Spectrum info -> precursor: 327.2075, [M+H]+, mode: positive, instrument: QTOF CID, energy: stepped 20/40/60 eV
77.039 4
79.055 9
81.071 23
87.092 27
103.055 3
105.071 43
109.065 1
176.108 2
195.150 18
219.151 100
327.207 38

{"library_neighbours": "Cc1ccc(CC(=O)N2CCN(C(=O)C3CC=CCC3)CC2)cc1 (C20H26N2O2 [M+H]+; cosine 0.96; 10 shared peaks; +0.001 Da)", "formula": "C20H26N2O2", "precursor_ion": "C20H27N2O2+", "diagnostic_ions": "77.039 = phenyl", "rdbe": "9", "smiles": "Cc1ccccc1CC(=O)N1CCN(C(=O)C2CC=CCC2)CC1"}
